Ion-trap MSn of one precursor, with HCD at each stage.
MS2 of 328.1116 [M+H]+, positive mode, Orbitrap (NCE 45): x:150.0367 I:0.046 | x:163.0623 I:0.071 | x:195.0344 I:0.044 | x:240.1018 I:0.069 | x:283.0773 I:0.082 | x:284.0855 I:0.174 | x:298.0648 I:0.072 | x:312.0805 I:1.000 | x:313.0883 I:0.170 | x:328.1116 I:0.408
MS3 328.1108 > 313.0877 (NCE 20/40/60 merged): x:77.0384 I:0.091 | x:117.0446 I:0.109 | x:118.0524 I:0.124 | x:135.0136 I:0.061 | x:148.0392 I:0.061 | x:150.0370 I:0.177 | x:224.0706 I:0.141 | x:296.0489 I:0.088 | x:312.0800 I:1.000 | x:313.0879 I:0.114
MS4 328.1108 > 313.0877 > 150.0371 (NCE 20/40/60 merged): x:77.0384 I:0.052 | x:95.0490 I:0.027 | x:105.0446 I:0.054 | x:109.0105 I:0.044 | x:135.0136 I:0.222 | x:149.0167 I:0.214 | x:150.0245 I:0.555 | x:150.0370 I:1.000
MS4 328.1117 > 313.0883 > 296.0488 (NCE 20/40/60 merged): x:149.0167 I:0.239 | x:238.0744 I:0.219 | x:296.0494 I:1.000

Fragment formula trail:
C17H18N3O2S+ -(CH3)-> C16H15N3O2S+ -(CH5)-> C15H10N3O2S+
Question: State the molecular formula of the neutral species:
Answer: C17H17N3O2S
Question: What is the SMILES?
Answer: c1(-c2ccc(OC)c(OC)c2)nnc(SC)n1-c1ccccc1
